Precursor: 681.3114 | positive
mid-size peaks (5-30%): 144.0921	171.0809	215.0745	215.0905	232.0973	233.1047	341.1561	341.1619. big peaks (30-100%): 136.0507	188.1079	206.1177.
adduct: [2M+H]+
formula: C18H20N4O3
precursor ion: C36H41N8O6+
fragments: 341.1619 C18H21N4O3+, 232.0973 C13H14NO3+, 206.1177 C12H16NO2+, 188.1079 C12H14NO+, 171.0809 C12H11O+, 144.0921 C11H12+, 136.0507 C6H6N3O+
smiles: N1(C(=O)Nc2ccnnc2C)CCC(c2ccccc2C(=O)O)CC1
instrument: Bruker timsTOF Pro 2
collision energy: 60 eV
ccs: 289.5
